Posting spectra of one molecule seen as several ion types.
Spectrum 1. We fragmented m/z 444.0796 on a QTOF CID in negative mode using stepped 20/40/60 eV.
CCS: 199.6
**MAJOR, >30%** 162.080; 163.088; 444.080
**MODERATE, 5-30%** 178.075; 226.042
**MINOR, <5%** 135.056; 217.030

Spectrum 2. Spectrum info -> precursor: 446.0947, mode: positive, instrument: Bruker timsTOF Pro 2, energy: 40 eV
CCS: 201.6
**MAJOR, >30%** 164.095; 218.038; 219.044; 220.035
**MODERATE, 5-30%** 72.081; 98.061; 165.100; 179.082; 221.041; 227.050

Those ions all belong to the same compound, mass 445.0869 from 444.0796 as [M-H]-, 445.0874 from 446.0947 as [M+H]+.
Give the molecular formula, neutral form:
C21H20ClN3O4S
Write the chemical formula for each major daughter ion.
from the [M+H]+ precursor, 218.038 C10H8N3OS+, 98.061 C5H8NO+, 72.081 C4H10N+
Propose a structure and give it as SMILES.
O=C(c1cc(S(=O)(=O)Nc2ccc(Oc3ccccc3Cl)cc2)c[nH]1)N1CCCC1
